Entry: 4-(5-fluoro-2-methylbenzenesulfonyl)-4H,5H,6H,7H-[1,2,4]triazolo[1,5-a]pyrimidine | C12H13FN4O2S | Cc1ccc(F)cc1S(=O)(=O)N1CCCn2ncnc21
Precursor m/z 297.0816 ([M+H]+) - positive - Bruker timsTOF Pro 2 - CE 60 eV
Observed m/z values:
69.032	31
70.040	107	C2H4N3+
82.040	88	C3H4N3+
84.056	57	C3H6N3+
96.056	117	C4H6N3+
97.064	54
109.051	86	C4H5N4+
123.067	999	C5H7N4+
CCS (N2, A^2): 158.1
